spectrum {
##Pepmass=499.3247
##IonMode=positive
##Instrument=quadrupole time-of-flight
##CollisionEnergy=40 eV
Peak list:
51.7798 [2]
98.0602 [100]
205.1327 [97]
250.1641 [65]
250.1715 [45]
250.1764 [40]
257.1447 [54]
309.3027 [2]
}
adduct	[2M+H]+
formula	C12H19N5O
precursor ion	C24H39N10O2+
fragments	250.1641 C12H20N5O+; 98.0602 C5H8NO+
smiles	c1c(C2CC2)nnn1CC(=O)N1CCCC(N)C1
